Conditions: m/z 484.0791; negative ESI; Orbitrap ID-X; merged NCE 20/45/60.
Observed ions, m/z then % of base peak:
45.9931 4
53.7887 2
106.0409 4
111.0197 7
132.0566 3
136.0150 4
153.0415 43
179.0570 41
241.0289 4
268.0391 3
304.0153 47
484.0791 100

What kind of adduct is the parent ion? [M-H]-
MolecularFormula: C20H17Cl2N9O2
Report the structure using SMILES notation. Nc1nc(NCCNc2ncc(-n3ccnc3)c(-c3ccc(Cl)cc3Cl)n2)ccc1[N+](=O)[O-]
